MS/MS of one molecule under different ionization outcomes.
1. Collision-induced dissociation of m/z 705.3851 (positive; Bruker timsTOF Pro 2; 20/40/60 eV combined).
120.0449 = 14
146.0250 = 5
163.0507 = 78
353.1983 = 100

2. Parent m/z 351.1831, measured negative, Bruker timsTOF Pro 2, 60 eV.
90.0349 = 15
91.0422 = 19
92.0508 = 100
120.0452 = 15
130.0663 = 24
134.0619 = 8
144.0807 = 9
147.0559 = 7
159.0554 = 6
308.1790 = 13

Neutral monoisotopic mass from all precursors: 352.1889 from 705.3851 as [2M+H]+, 352.1904 from 351.1831 as [M-H]-.
Question: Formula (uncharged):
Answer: C20H24N4O2
Question: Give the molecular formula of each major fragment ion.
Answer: from the [2M+H]+ precursor, 353.1983 C20H25N4O2+, 163.0507 C8H7N2O2+, 146.0250 C8H4NO2+, 120.0449 C7H6NO+
Question: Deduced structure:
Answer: Cc1cccc(N2CCN(C(=O)c3ccc(NC(N)=O)cc3)CC2)c1C
